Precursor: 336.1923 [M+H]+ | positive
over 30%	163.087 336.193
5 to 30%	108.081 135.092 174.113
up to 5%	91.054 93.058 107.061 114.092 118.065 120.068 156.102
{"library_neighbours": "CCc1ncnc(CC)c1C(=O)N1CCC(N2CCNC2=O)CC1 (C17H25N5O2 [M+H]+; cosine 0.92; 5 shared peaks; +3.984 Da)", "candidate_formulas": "C17H25N3O4 (+1.5 ppm), C12H25F4N3O3 (+5.4 ppm), C12H23F2N7O2 (-9.3 ppm), C13H21N9O2 (+9.6 ppm); 27 CHNOPSFCl formulas within 10 ppm", "formula": "C17H25N3O4", "precursor_ion": "C17H26N3O4+", "rdbe": "7", "smiles": "COC(=O)C(O)C1CCN(C(=O)c2n[nH]c3c2CCCCC3)CC1", "instrument": "Bruker timsTOF Pro 2", "collision_energy": "stepped 20/40/60 eV", "ccs": "183.7"}
